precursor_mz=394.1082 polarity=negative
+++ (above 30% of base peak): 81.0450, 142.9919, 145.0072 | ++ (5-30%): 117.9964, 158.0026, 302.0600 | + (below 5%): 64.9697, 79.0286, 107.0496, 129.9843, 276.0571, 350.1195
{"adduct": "[M-H]-", "candidate_formulas": "C17H21N3O6S (+0.9 ppm), C13H24ClF2NO8 (-0.9 ppm), C15H24ClFN3O4P (-5.6 ppm), C17H28Cl2NO3P (-7.4 ppm), C12H19ClFN7O5 (+8.7 ppm); 149 CHNOPSFCl formulas within 10 ppm", "formula": "C17H21N3O6S", "precursor_ion": "C17H20N3O6S-", "groups": "carboxylic acid; methoxy; sulfonamide; benzene ring; pyrrolidine; pyrazole", "smiles": "COc1ccc(C2CCCN2S(=O)(=O)c2cnn(CC(=O)O)c2)c(OC)c1", "instrument": "Bruker timsTOF Pro 2", "collision_energy": "40 eV", "ccs": "192.3"}
